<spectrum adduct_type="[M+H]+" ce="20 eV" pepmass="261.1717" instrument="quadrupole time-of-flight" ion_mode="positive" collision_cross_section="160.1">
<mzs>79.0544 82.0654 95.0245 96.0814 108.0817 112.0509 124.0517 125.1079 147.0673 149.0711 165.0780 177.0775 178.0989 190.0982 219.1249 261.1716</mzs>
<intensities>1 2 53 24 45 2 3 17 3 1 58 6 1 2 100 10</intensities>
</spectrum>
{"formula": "C14H20N4O", "smiles": "c1cnn(C(C)C)c1C(=O)N(CCC#N)CC1CC1", "name": "N-(2-cyanoethyl)-N-(cyclopropylmethyl)-1-(propan-2-yl)-1H-pyrazole-5-carboxamide"}
